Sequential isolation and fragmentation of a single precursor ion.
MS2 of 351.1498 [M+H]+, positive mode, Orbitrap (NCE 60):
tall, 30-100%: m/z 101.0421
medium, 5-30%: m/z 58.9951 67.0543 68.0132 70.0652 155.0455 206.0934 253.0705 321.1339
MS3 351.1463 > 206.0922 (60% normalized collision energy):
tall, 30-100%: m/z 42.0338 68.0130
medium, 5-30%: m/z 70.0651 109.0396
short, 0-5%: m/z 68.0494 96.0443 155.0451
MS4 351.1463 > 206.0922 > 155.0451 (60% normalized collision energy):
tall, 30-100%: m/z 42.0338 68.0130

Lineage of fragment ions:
C16H23N4O3S+ -(C6H11NOS)-> C10H12N3O2+
What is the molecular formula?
C16H22N4O3S
Putative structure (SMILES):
N(C(=O)C1CCCSC1)C1CCN(C(=O)c2cc(=O)[nH]c(C)n2)C1
